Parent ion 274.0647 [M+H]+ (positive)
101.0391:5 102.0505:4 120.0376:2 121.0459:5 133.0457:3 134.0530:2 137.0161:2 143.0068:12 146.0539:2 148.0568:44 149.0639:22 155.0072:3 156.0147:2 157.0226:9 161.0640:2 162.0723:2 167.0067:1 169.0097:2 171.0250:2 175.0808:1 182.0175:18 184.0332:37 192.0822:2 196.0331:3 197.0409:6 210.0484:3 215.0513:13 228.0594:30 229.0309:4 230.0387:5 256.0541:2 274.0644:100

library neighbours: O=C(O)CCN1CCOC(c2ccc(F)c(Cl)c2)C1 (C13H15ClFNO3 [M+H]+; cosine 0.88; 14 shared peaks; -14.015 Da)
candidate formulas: C12H13ClFNO3 (+2.3 ppm), C10H12FN3O3S (-3.4 ppm), C11H16NO3PS (-5.2 ppm), C8H11F4N3OS (+5.6 ppm), C11H10F3N3S (+9.8 ppm); 34 CHNOPSFCl formulas within 10 ppm
formula: C12H13ClFNO3
smiles: O=C(O)CN1CCOC(c2ccc(F)c(Cl)c2)C1
instrument: Bruker timsTOF Pro 2
collision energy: stepped 20/40/60 eV
ccs: 164.1
